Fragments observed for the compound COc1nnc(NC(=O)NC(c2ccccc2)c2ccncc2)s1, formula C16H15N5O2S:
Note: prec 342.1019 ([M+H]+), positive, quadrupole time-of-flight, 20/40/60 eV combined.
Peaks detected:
above 30% of base peak | 211.0875 [C13H11N2O+] / 169.0891 [C12H11N+]
5-30% | 168.0812 [C12H10N+] / 132.0232 [C3H6N3OS+] / 80.0502 [C5H6N+] / 167.0735 [C12H9N+] / 185.1080 [C12H13N2+]
below 5% | 106.0648 [C7H8N+]
CCS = 187.8
